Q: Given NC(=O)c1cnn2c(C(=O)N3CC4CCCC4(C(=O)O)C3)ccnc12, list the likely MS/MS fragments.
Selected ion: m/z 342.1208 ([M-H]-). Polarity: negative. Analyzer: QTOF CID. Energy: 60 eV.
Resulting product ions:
strong (>30%): 118.0410 [C6H4N3-] 161.0470 [C7H5N4O-]
medium (5-30%): 77.0146 91.0310
weak (<5%): 67.0290 67.0306 134.0366 143.0368 [C7H3N4-]
CCS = 183.3
